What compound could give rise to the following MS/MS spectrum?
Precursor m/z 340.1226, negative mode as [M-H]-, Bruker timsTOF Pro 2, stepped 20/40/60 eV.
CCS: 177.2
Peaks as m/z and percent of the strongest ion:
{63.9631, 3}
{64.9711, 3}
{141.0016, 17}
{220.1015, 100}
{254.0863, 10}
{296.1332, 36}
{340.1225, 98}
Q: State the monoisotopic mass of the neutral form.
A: 341.1297
Q: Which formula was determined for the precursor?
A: C16H22NO5S-
Q: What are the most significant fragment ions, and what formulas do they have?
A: 296.1332 C15H22NO3S-; 220.1015 C9H18NO3S-; 141.0016 C6H5O2S-
Q: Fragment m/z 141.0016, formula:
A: C6H5O2S-
Q: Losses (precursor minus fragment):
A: CO2 (carbon dioxide) to 296.1332
Q: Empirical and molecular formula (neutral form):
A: C16H23NO5S
Q: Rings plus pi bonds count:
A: 6
Q: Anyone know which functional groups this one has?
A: carboxylic acid, sulfonamide, benzene ring
Q: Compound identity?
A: 3-[(4-propoxyazepan-1-yl)sulfonyl]benzoic acid
Q: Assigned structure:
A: CCCOC1CCCN(S(=O)(=O)c2cccc(C(=O)O)c2)CC1
